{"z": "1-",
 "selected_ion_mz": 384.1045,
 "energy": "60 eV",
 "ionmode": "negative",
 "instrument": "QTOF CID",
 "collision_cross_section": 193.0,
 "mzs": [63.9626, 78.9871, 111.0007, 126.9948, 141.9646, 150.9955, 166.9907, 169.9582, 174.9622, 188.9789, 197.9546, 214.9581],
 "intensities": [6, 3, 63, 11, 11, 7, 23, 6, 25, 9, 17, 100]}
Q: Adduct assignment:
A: [M-H]-
Q: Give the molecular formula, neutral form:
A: C18H24ClNO4S
Q: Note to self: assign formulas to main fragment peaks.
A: 214.9581 C8H4ClO3S-, 197.9546 C8H3ClO2S-, 174.9622 C6H4ClO2S-, 141.9646 C6H3ClS-, 111.0007 C6H4Cl-
Q: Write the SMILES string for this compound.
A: CC1(C)CN(C(=O)CS(=O)(=O)c2ccc(Cl)cc2)CC2(CCCC2)O1
